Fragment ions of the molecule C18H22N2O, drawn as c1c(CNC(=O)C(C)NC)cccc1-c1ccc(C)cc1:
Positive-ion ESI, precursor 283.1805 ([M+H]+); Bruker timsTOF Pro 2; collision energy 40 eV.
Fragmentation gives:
165.0703	33 C13H9+
166.0782	57 C13H10+
178.0772	2 C14H10+
179.0850	4 C14H11+
181.1017	100 C14H13+
CCS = 183.1
